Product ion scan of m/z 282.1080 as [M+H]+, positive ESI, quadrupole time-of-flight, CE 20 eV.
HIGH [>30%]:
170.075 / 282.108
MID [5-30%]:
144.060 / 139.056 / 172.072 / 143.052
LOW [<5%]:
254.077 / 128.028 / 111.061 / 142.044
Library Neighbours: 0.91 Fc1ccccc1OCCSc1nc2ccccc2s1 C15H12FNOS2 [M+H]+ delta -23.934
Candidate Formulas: C12H15N3O5 (-1.6 ppm), C8H11F4N7 (-1.7 ppm), C7H15F4N3O4 (+3.0 ppm), C13H16FN3OS (+3.2 ppm); 26 CHNOPSFCl formulas within 10 ppm
Formula: C13H16FN3OS
Smiles: CC(C)c1nnc(SCCOc2ccc(F)cc2)[nH]1
